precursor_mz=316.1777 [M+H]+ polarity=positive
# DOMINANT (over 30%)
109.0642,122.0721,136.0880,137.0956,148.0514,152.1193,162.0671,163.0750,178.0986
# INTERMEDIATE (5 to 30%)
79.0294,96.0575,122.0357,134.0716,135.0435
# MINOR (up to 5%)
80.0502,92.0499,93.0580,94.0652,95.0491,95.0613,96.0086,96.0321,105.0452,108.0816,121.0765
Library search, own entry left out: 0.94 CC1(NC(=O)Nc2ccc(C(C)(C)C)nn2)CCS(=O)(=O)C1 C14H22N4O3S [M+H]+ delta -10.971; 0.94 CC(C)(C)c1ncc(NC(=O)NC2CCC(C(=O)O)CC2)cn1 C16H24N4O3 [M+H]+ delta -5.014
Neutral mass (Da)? 315.1695
Which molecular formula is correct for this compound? C16H21N5O2
Which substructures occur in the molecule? urea
What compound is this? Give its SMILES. Cc1noc(C2CC2)c1NC(=O)Nc1ccc(C(C)(C)C)nn1
MS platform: Bruker timsTOF Pro 2
Energy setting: 60 eV
Collision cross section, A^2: 183.9
